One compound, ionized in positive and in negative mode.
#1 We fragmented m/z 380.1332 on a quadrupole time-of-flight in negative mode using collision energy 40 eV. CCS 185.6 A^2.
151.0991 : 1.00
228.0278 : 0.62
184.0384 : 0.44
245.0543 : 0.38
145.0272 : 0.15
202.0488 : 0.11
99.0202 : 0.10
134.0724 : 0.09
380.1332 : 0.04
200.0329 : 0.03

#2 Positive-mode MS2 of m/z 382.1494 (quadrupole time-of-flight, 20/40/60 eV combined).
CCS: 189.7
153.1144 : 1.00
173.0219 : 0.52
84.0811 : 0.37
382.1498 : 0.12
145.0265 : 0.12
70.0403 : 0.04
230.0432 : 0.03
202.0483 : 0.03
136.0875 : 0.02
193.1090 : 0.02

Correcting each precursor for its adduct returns 381.1405 from 380.1332 as [M-H]-, 381.1421 from 382.1494 as [M+H]+.
formula: C17H18F3N5O2
fragments: from the [M+H]+ precursor, 173.0219 C8H4F3O+; 145.0265 C7H4F3+; 84.0811 C5H10N+; 70.0403 C2H4N3+
smiles: O=C(NCC(=O)N1CCCCC1c1nc[nH]n1)c1ccc(C(F)(F)F)cc1
name: N-{2-oxo-2-[2-(1H-1,2,4-triazol-3-yl)piperidin-1-yl]ethyl}-4-(trifluoromethyl)benzamide
